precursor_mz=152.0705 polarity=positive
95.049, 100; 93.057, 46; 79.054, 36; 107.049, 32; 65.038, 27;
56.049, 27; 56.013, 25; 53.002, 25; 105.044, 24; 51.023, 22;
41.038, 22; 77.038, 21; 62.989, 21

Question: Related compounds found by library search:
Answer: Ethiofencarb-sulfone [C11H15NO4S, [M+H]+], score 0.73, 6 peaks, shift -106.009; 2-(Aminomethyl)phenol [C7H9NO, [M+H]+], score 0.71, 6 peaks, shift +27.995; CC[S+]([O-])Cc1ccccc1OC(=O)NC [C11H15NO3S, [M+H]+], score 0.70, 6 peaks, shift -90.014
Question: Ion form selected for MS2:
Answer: [M+H-H2O]+
Question: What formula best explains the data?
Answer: C8H11NO3
Question: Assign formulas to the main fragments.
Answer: 107.049 C7H7O+; 95.049 C6H7O+; 93.057 C6H7N+
Question: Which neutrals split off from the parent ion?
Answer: CH3NO (formamide (or NH3 + CO)) to 107.049
Question: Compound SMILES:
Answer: O=C(O)C1(C(=O)NC2CC2)CC1
Question: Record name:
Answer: 1-(cyclopropylcarbamoyl)cyclopropane-1-carboxylic acid
Question: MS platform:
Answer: Orbitrap ID-X
Question: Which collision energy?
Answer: NCE 60
